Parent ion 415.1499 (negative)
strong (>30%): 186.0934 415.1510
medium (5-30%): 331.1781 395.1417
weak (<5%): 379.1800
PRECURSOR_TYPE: [M-H]-. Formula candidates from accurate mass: C22H25FN2O3S (+0.4 ppm), C25H21FN2O3 (+8.5 ppm), C17H30ClFO8 (-10.0 ppm); 169 CHNOPSFCl formulas within 10 ppm. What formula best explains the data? C22H25FN2O3S. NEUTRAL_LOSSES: FH (hydrogen fluoride) to 395.1417. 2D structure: c1cccc(C2(C(=O)N3CCc4c(cccc4S(=O)(=O)NC)C3)CCCC2)c1F. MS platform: Bruker timsTOF Pro 2. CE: 20 eV. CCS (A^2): 201.6.
